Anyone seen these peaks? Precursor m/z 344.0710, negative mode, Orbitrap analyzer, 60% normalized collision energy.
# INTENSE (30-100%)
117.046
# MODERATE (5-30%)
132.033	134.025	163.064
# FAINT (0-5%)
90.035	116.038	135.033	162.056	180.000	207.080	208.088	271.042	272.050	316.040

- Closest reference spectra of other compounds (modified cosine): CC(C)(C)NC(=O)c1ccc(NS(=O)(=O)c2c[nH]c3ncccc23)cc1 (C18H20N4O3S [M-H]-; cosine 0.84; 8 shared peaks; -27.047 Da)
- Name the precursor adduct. [M-H]-
- What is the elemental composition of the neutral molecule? C16H15N3O4S
- Give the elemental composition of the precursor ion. C16H14N3O4S-
- Peak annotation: 272.050 C13H10N3O2S-; 163.064 C9H9NO2-; 135.033 C7H5NO2-; 134.025 C7H4NO2-; 117.046 C7H5N2-; 116.038 C7H4N2-
- Give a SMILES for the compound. CCOC(=O)c1ccc(NS(=O)(=O)c2c[nH]c3ncccc23)cc1
